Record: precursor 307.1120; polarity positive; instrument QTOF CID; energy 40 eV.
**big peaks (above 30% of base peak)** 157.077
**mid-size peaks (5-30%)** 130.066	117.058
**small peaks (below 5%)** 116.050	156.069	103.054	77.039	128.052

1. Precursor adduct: [M+H]+
2. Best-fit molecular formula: C15H18N2O3S
3. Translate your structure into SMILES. O=S(=O)(Cc1ccn(-c2ccccc2)n1)CC1CCCO1
4. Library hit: 3-{[(oxolan-2-yl)methanesulfonyl]methyl}-1-phenyl-1H-pyrazole
